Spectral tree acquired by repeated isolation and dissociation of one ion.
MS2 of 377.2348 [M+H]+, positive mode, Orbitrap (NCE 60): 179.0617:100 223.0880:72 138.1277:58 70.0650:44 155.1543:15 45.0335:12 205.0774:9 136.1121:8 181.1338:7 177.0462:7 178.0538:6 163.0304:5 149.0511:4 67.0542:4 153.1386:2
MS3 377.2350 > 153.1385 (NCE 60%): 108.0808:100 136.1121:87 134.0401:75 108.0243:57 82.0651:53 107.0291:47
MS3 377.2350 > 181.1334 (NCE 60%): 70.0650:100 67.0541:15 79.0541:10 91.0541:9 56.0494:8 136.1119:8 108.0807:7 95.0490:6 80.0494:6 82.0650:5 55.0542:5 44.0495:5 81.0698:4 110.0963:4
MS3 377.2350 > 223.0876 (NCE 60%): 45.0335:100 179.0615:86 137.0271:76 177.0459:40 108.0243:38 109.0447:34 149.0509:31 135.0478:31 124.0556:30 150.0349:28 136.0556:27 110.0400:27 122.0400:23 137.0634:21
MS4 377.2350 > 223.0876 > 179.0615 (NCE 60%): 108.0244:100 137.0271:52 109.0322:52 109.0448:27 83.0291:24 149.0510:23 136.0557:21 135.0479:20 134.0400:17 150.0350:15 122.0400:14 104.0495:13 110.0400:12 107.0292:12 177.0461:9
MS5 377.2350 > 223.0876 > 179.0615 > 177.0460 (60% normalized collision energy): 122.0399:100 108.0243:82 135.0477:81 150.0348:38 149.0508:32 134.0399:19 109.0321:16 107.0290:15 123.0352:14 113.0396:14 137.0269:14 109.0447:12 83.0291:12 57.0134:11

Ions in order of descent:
C20H30FN4O2+ -(C11H13FN2O2)-> C9H17N2+
C20H30FN4O2+ -(C10H13FN2O)-> C10H17N2O+
C20H30FN4O2+ -(C9H18N2)-> C11H12FN2O2+ -(C2H4O)-> C9H8FN2O+ -(H2)-> C9H6FN2O+
- Formula: C20H29FN4O2
- What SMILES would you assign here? C1CN(c2cc(F)cc(NC(=O)N3CCC(C4CCCN4)CC3)c2)CCO1
